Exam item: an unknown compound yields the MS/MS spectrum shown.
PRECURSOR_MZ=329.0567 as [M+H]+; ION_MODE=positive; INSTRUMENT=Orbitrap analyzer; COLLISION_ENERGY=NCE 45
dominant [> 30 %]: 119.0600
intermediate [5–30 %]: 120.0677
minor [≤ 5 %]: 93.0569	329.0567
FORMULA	C14H11F3N2O2S
SMILES	c1cc(C(F)(F)F)ccc1S(=O)(=O)N1Cc2cccnc2C1
NAME	6-[4-(trifluoromethyl)benzenesulfonyl]-5H,6H,7H-pyrrolo[3,4-b]pyridine
